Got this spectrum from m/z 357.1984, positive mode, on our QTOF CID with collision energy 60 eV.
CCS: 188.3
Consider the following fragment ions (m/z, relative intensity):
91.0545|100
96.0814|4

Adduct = [M+H]+
Candidate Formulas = C21H25FN2O2 (+3.1 ppm), C16H31F2O4P (-4.7 ppm), C17H34Cl2O3 (+7.4 ppm), C11H29FN8S2 (-8.3 ppm); 47 CHNOPSFCl formulas within 10 ppm
Formula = C21H25FN2O2
Fragments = 96.0814 C6H10N+; 91.0545 C7H7+
Diagnostic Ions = 91.0545 = benzyl/tropylium
Smiles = CC1CC(NC(=O)COc2ccc(F)cc2)CCN1Cc1ccccc1
Name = N-(1-benzyl-2-methylpiperidin-4-yl)-2-(4-fluorophenoxy)acetamide
